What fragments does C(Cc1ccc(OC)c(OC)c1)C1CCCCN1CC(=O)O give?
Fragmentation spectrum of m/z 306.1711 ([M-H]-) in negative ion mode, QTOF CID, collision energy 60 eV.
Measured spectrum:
strong (>30%): 121.029 [C7H5O2-] 134.037 [C8H6O2-]
medium (5-30%): 93.035 [C6H5O-]
weak (<5%): 106.040 [C7H6O-] 160.052 [C10H8O2-]
